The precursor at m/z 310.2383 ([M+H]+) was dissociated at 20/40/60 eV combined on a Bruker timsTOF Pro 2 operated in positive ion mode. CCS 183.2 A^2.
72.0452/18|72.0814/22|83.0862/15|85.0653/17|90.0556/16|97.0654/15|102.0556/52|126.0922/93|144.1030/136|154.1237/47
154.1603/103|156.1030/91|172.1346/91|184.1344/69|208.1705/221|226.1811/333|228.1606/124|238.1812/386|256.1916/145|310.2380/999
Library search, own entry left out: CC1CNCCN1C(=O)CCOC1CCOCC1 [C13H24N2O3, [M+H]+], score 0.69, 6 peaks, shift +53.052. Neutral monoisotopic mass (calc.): 309.2304. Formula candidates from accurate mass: C15H32FNO4 (-1.7 ppm), C18H31NO3 (+2.0 ppm), C16H30F3NO (+9.9 ppm); 10 CHNOPSFCl formulas within 10 ppm. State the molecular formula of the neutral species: C18H31NO3. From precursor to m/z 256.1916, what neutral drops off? C4H6. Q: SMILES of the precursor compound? O=C(CCOC1CCOCC1)N(CC1CC1)C1CCCCC1. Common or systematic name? N-cyclohexyl-N-(cyclopropylmethyl)-3-(oxan-4-yloxy)propanamide.
